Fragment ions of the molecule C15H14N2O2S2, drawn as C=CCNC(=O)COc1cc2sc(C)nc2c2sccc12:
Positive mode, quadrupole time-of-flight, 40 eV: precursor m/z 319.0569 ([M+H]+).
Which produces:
220.9970;100|222.0045;84|180.9783;19|151.9756;14|219.9895;13|234.0054;8|191.9945;4|205.9737;3|193.0016;3|319.0580;3|206.0100;2
Collision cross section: 176.4
